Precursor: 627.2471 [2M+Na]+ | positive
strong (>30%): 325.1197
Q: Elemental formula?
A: C13H22N2O4S
Q: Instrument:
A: Bruker timsTOF Pro 2
Q: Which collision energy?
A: 20 eV
Q: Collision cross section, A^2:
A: 234.7
